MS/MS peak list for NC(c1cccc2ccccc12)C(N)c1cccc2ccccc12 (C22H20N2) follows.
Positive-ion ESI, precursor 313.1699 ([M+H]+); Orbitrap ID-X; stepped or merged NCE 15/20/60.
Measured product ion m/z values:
  129.0699: 4 (C10H9+)
  141.0699: 16 (C11H9+)
  143.0856: 2 (C11H11+)
  154.0652: 9 (C11H8N+)
  167.0732: 4 (C12H9N+)
  168.0809: 20 (C12H10N+)
  264.0934: 7
  277.1014: 4
  278.1092: 7 (C22H14+)
  279.1169: 36 (C22H15+)
  296.1431: 100 (C22H18N+)
